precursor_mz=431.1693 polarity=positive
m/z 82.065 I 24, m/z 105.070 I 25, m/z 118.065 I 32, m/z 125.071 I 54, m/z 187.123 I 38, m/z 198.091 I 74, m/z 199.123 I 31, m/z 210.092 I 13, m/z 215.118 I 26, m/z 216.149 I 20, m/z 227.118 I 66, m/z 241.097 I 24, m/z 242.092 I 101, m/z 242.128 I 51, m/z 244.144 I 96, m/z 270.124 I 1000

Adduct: [M+H]+
Formula: C22H21F3N4O2
Fragments: 270.124 C15H16N3O2+, 244.144 C14H18N3O+, 242.128 C14H16N3O+, 242.092 C13H12N3O2+, 227.118 C14H15N2O+, 198.091 C13H12NO+, 187.123 C12H15N2+, 125.071 C6H9N2O+
Smiles: Cc1cccc(C2=NC3(CCN(C(=O)Nc4ccccc4C(F)(F)F)CC3)NC2=O)c1
Instrument: Orbitrap ID-X
Collision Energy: NCE 30%
